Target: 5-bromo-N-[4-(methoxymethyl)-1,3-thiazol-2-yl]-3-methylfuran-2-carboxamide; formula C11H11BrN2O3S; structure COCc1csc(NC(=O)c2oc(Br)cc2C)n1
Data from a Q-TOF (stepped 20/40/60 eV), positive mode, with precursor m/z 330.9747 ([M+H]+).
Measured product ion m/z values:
high [above 30% of base peak]:
186.940 [C6H4BrO2+], 298.949 [C10H8BrN2O2S+]
mid [5-30%]:
130.950 [C4H4Br+]
low [below 5%]:
219.023 [C10H7N2O2S+], 220.031 [C10H8N2O2S+], 271.938
CCS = 227.9
